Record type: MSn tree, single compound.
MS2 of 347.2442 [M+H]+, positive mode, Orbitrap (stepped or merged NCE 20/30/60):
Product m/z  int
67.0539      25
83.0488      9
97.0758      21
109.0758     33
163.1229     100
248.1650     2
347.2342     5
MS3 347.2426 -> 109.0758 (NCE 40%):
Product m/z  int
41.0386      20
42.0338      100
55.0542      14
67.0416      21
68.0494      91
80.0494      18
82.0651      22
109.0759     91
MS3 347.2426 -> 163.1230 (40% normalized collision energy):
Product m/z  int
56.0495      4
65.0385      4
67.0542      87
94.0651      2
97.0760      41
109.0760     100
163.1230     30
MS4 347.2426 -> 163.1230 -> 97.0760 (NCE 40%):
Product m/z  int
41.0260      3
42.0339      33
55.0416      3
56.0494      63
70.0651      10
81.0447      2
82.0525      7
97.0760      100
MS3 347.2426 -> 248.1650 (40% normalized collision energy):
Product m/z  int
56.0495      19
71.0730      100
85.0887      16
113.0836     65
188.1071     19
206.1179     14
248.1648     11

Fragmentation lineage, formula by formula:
C19H31N4O2+ -(C13H22N2O2)-> C6H9N2+
C19H31N4O2+ -(C9H16N2O2)-> C10H15N2+ -(C5H6)-> C5H9N2+
Molecular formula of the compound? C19H30N4O2. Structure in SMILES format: Cn1cc(CN2CCN(C(=O)C3CCCO3)CC2)c(C2CCCC2)n1.
